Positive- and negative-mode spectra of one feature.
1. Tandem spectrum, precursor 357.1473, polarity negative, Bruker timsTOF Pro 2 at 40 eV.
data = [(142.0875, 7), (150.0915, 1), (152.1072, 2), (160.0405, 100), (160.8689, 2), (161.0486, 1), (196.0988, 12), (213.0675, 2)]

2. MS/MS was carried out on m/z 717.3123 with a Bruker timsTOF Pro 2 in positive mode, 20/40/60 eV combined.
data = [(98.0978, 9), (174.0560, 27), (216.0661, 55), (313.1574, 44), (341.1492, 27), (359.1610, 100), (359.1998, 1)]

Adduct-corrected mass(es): 358.1546 from 357.1473 as [M-H]-, 358.1525 from 717.3123 as [2M+H]+.
- Best-fit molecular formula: C19H22N2O5
- Give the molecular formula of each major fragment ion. from the [2M+H]+ precursor, 359.1610 C19H23N2O5+, 341.1492 C19H21N2O4+, 216.0661 C12H10NO3+, 174.0560 C10H8NO2+, 98.0978 C6H12N+
- Best-matching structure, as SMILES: Cc1ccc2c(c1)C(=O)N(CCC(=O)NC1(C(=O)O)CCCCC1)C2=O
